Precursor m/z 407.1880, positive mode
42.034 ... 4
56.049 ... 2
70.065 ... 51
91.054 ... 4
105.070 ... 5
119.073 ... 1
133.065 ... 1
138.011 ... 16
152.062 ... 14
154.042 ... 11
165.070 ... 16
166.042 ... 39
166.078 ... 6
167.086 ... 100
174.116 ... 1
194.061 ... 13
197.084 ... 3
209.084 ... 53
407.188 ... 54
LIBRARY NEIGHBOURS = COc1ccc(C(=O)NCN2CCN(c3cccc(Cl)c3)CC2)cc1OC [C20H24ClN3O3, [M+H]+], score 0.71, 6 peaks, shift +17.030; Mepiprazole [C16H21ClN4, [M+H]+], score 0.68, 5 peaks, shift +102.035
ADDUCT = [M+H]+
CANDIDATE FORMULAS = C23H23FN4O2 (+0.5 ppm), C25H27ClN2O (-1.2 ppm), C15H27FN6O4S (+2.1 ppm), C13H29F3N6OS2 (+2.7 ppm), C18H32ClN2O4P (+4.7 ppm); 67 CHNOPSFCl formulas within 5 ppm
FORMULA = C25H27ClN2O
FRAGMENTS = 209.084 C11H14ClN2+; 167.086 C13H11+; 166.042 C9H9ClN+; 138.011 C7H5ClN+; 70.065 C4H8N+
DIAGNOSTIC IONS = 91.054 = benzyl/tropylium
CLASS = Benzene and substituted derivatives / Diphenylmethanes
SMILES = OC(CN1CCN(c2cccc(Cl)c2)CC1)C(c1ccccc1)c1ccccc1
INSTRUMENT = Orbitrap ID-X
COLLISION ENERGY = NCE 20/45/60 merged
